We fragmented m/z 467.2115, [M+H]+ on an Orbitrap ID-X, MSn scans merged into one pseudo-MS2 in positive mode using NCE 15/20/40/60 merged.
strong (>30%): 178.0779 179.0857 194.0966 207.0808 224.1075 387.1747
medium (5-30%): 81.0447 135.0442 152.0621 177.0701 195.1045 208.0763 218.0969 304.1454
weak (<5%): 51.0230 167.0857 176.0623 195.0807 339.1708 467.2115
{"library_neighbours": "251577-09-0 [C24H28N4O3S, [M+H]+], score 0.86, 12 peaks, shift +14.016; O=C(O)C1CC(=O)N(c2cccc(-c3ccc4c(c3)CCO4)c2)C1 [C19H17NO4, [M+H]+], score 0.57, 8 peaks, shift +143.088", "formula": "C25H30N4O3S", "fragments": "224.1075 C15H14NO+; 207.0808 C15H11O+; 194.0966 C14H12N+; 179.0857 C14H11+; 178.0779 C14H10+", "smiles": "COC(=O)C(CCSC)NC(=O)c1ccc(CNCc2cnc[nH]2)cc1-c1ccccc1C"}
